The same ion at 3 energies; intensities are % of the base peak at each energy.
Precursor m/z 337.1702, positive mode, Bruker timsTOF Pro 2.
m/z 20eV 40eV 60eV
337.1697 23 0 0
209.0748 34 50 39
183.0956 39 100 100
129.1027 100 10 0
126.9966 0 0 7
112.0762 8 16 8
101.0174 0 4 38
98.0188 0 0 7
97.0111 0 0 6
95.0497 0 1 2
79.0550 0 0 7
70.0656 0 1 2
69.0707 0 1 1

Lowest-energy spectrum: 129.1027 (C6H13N2O+) on top. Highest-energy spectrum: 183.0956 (C9H15N2S+) on top.
ADDUCT	[M+H]+
FORMULA	C16H24N4O2S
SMILES	NC(=O)CC1CC(NC(=O)Nc2ncc(C3CCCCC3)s2)C1
